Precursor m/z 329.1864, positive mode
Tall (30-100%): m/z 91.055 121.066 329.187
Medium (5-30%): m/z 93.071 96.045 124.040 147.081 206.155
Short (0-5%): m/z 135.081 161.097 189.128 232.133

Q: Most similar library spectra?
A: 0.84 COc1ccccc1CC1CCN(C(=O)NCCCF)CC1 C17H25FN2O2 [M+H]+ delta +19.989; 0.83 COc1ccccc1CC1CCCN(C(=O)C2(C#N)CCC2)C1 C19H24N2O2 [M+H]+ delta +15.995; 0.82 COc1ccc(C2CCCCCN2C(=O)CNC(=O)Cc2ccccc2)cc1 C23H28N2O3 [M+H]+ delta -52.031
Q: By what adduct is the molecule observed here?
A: [M+H]+
Q: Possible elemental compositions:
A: C19H24N2O3 (+1.3 ppm), C14H25ClN6O (+3.9 ppm), C14H30FO5P (-7.2 ppm); 37 CHNOPSFCl formulas within 10 ppm
Q: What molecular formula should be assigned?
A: C19H24N2O3
Q: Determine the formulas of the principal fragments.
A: 206.155 C13H20NO+; 147.081 C10H11O+; 135.081 C9H11O+; 124.040 C6H6NO2+; 121.066 C8H9O+; 96.045 C5H6NO+; 93.071 C7H9+; 91.055 C7H7+
Q: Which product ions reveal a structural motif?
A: 91.055 = benzyl/tropylium
Q: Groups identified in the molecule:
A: amide, methoxy, benzene ring, piperidine
Q: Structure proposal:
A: COc1ccccc1CC1CCCN(C(=O)Cc2cc(C)on2)C1
Q: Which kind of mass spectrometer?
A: Bruker timsTOF Pro 2
Q: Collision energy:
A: 20/40/60 eV combined
Q: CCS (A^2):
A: 175.6
